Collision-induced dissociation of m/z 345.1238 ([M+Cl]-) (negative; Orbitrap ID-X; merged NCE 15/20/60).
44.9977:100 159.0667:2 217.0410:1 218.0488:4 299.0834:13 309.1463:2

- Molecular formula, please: C16H18N6O
- SMILES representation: n1(CC2CN(c3ncnc4cc(C)[nH]c34)C2)nc(C)ccc1=O
- Chemical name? 6-methyl-2-[(1-{6-methyl-5H-pyrrolo[3,2-d]pyrimidin-4-yl}azetidin-3-yl)methyl]-2,3-dihydropyridazin-3-one
